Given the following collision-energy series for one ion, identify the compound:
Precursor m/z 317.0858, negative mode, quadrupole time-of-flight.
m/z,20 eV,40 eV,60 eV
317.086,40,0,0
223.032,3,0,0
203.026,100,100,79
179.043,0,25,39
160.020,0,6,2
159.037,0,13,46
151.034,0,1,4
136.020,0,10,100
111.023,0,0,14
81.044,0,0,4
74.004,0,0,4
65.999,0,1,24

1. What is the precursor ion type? [M-H]-
2. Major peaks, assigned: 203.026 C10H4FN2O2-, 179.043 C9H5F2N2-, 159.037 C9H4FN2-
3. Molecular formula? C15H12F2N4O2
4. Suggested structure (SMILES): O=C(OCCc1cn[nH]c1)c1c[nH]nc1-c1c(F)cccc1F
5. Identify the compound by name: 2-(1H-pyrazol-4-yl)ethyl 3-(2,6-difluorophenyl)-1H-pyrazole-4-carboxylate
